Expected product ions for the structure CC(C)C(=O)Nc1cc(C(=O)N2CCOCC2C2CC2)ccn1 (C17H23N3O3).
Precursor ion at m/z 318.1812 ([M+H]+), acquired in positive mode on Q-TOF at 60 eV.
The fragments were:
TALL: m/z 94.053	95.060	108.069	109.076	136.087	164.083
MEDIUM: m/z 93.046	119.061
